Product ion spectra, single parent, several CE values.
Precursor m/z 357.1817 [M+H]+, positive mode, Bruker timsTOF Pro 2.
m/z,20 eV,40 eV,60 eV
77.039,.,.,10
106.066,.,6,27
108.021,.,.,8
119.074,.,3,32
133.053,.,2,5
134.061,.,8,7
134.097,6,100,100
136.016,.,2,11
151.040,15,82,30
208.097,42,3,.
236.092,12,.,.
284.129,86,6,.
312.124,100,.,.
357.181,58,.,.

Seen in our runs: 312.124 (C18H18NO4+) tops the low-energy scan, 134.097 (C9H12N+) tops the high-energy scan.
{"fragments": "312.124 C18H18NO4+; 284.129 C17H18NO3+; 236.092 C12H14NO4+; 208.097 C11H14NO3+; 151.040 C8H7O3+; 134.097 C9H12N+; 119.074 C8H9N+; 106.066 C7H8N+", "formula": "C20H24N2O4", "name": "2-{[(4-ethylphenyl)carbamoyl]methoxy}-3-methoxy-N,N-dimethylbenzamide", "smiles": "c1cc(NC(=O)COc2c(OC)cccc2C(=O)N(C)C)ccc1CC"}
